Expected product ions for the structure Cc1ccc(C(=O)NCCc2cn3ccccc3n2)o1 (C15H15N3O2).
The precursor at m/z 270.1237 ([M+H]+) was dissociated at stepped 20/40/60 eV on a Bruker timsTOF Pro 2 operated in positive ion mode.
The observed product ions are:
78.0342 / 12 C5H4N+, 109.0289 / 18 C6H5O2+, 118.0627 / 3, 132.0686 / 4 C8H8N2+, 145.0766 / 100 C9H9N2+, 188.0823 / 9 C10H10N3O+, 252.1136 / 3 C15H14N3O+, 270.1244 / 41 C15H16N3O2+
